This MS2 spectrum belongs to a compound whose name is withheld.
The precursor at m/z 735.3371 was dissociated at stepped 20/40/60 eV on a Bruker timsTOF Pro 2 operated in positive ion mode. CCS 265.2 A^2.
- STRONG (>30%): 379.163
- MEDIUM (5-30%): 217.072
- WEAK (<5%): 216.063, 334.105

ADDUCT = [2M+Na]+
PRECURSOR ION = C40H48N4NaO8+
FORMULA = C20H24N2O4
RDBE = 10
GROUPS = amide; methoxy; benzene ring
SMILES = c1ccc(OC)c(OCC(=O)Nc2cccc(C)c2C)c1C(=O)N(C)C
